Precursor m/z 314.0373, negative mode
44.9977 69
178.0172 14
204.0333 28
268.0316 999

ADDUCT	[M+HCOO]-
NEUTRAL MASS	269.0390
CANDIDATE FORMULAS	C8H15NO5S2 (-0.3 ppm), C11H12ClN3OS (+0.5 ppm), C10H14Cl2FNO2 (+2.0 ppm), C9H14ClFNO3P (+2.6 ppm), C9H8FN5O2S (+3.1 ppm); 16 CHNOPSFCl formulas within 5 ppm
FORMULA	C11H12ClN3OS
GROUPS	pyridine; aryl chloride
SMILES	C[S+]([O-])CCNc1ccc2cc(Cl)cnc2n1
INSTRUMENT	Orbitrap ID-X
COLLISION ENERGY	NCE 15
